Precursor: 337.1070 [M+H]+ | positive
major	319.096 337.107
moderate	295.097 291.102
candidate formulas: C20H16O5 (-0.1 ppm), C14H9FN10 (+0.5 ppm), C13H22ClN2O4P (-2.5 ppm), C13H19ClF2N4S (+3.0 ppm), C21H17FOS (+3.9 ppm); 46 CHNOPSFCl formulas within 5 ppm
formula: C20H16O5
neutral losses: H2O (water) to 319.096
np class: Polyketides; Polycyclic aromatic polyketides
groups: ketone; alcohol; methoxy; benzene ring
name: 8-O-methyltetrangomycin
smiles: COc1cccc2c1C(=O)c1ccc3c(c1C2=O)C(=O)CC(C)(O)C3
reported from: Streptomyces tsusimaensis, Streptomyces mediolani, Streptomyces globisporus, Streptomyces capitiformicae and others
instrument: Orbitrap ID-X
collision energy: NCE 20%
